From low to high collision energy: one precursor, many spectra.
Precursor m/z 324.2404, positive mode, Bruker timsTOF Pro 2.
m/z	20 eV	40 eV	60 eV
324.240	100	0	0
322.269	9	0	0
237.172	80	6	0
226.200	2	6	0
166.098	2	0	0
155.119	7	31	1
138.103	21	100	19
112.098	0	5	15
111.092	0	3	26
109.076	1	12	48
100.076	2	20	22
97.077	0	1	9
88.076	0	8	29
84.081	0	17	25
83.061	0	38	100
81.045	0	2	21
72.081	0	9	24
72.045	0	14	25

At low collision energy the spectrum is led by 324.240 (C16H30N5O2+); at high energy, 83.061 (C4H7N2+) takes over.
1. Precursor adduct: [M+H]+
2. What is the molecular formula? C16H29N5O2
3. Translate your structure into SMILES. Cc1cnn(CCNCC(=O)NCC(C)(C)N2CCOCC2)c1
